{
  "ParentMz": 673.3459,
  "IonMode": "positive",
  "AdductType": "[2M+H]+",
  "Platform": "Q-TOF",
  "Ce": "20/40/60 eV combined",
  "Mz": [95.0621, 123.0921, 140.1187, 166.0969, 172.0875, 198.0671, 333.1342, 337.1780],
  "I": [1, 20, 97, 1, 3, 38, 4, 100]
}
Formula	C18H20N6O
Name	3-[1-(5-methyl-1H-pyrazol-3-yl)propan-2-yl]-1-(6-phenylpyridazin-3-yl)urea
Smiles	Cc1cc(CC(C)NC(=O)Nc2ccc(-c3ccccc3)nn2)n[nH]1
